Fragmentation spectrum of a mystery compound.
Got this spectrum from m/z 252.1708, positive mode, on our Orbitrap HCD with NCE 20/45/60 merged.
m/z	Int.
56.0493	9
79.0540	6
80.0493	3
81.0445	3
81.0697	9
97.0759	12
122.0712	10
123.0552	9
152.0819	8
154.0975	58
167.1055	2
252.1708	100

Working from [M+H]+: M = 252.1708 - 1.0073 = 251.1635 Da.
Tolerance 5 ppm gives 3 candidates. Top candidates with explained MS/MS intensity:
C13H21N3O2 +0.6 ppm, 100%
C10H22FN3O3 -4.0 ppm, 7%
C8H22ClN7 +4.0 ppm, 22%
Only C13H21N3O2 explains m/z 154.0975, assigning it to C7H12N3O+; C8H22ClN7 does not.
Most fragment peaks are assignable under C13H21N3O2, so it is kept (+0.6 ppm, RDBE 5).
So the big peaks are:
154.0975 C7H12N3O+, loss of C6H10O
152.0819 C7H10N3O+, loss of C6H12O
123.0552 C6H7N2O+, loss of C7H15NO
122.0712 C6H8N3+, loss of C7H14O2
97.0759 C5H9N2+, loss of C8H13NO2
81.0697 C6H9+, loss of C7H13N3O2
80.0493 C5H6N+, loss of C8H16N2O2
79.0540 C6H7+, loss of C7H15N3O2
56.0493 C3H6N+, loss of C10H16N2O2
Taken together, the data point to COc1nc(C)cc(N(C)CC2(O)CCCC2)n1 (C13H21N3O2).
